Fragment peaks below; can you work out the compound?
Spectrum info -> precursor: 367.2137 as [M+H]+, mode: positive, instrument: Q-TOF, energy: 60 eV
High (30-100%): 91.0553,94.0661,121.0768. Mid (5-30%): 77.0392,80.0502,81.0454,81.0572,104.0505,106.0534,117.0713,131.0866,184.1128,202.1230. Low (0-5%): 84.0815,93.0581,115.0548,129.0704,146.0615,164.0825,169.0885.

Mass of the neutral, [M+H]+ basis: 367.2137 - 1.0073 = 366.2064 Da
Only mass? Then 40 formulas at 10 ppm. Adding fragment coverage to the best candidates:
C14H26N10S +0.4 ppm, 100%
C18H27FN4O3 -0.8 ppm, 100%
C19H31N2O3P -2.2 ppm, 100%
C21H26N4O2 +2.3 ppm, 100%
C16H27ClN8 +4.7 ppm, 100%
Peak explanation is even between C21H26N4O2 and C14H26N10S. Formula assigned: C21H26N4O2 (+2.3 ppm, RDBE 11).
Major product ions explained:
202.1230 C13H16NO+, loss of C8H11N3O
184.1128 C13H14N+, loss of C8H13N3O2
131.0866 C10H11+, loss of C11H16N4O2
121.0768 C7H9N2+, loss of C14H18N2O2
117.0713 C9H9+, loss of C12H18N4O2
94.0661 C6H8N+, loss of C15H19N3O2
91.0553 C7H7+, loss of C14H20N4O2; benzyl/tropylium
81.0454 C4H5N2+, loss of C17H22N2O2
77.0392 C6H5+, loss of C15H22N4O2; phenyl
Give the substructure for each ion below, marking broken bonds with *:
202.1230 *C(=O)N1CCC(C)C(c2ccccc2)C1
121.0768 *C1CCc2[nH]ncc2C1
117.0713 *C(C)C(*)c1ccccc1
94.0661 *C1CN(*)CCC1C
The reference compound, CC1CCN(C(=O)C(=O)NC2CCc3[nH]ncc3C2)CC1c1ccccc1, has the formula C21H26N4O2.
